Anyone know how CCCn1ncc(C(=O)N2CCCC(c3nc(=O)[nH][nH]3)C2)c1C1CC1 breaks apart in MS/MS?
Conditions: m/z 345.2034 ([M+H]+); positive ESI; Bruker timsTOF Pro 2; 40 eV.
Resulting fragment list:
mz,intensity
149.1078,100
177.1027,64
107.0606,48
135.0555,19
80.0496,14
168.0850,3
